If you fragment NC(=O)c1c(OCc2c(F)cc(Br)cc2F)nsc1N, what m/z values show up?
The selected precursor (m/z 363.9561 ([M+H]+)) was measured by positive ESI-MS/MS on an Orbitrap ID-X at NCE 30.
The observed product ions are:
mz 129.011 abund 7 (C4H5N2OS+)
mz 129.995 abund 3
mz 142.991 abund 2 (C4H3N2O2S+)
mz 204.946 abund 100 (C7H4BrF2+)
mz 320.951 abund 5 (C10H8BrF2N2OS+)
mz 346.930 abund 2 (C11H6BrF2N2O2S+)
